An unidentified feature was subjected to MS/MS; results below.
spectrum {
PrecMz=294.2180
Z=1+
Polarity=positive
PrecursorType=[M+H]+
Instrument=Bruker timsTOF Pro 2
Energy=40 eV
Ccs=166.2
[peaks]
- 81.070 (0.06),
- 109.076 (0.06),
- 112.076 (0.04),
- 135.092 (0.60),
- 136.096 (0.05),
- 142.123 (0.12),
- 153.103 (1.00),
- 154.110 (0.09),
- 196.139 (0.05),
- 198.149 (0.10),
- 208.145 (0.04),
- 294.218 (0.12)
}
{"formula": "C16H27N3O2", "smiles": "Cc1cc(C)n(CC2CN(CC3CCCCO3)CCO2)n1"}
